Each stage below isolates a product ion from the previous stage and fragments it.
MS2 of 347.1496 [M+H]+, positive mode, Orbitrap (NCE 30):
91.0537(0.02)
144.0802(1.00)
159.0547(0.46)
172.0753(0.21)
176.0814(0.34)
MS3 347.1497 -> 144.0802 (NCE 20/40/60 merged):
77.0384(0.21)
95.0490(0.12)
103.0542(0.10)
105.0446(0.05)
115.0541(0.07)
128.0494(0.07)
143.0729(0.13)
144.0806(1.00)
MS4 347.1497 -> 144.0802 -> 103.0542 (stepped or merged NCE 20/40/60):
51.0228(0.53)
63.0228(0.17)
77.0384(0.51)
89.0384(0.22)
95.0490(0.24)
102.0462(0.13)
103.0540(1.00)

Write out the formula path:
C20H19N4O2+ -(C10H9N3O2)-> C10H10N+ -(C2H3N)-> C8H7+
1. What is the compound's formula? C20H18N4O2
2. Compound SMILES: c1c(CC(=O)NCc2nccnc2-c2ccco2)c2ccccc2n1C
